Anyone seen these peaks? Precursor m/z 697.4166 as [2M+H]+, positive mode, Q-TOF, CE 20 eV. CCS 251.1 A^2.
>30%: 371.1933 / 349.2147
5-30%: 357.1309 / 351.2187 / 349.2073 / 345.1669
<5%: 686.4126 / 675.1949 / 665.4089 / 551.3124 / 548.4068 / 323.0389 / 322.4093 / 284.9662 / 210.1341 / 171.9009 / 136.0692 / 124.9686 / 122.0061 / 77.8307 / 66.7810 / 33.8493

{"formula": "C19H28N2O4", "rdbe": "7"}
